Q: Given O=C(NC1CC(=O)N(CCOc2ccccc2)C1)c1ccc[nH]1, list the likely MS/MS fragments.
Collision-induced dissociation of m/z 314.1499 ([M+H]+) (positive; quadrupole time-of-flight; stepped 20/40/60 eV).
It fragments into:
below 5%: 68.049 [C4H6N+] / 80.050 [C5H6N+] / 127.087 [C6H11N2O+] / 176.107 [C11H14NO+] / 220.108 [C11H14N3O2+]
5-30%: 94.029 [C5H4NO+] / 221.129 [C12H17N2O2+] / 314.150 [C17H20N3O3+]
above 30% of base peak: 82.065 [C5H8N+] / 110.060 [C6H8NO+] / 204.103 [C12H14NO2+]
CCS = 174.6
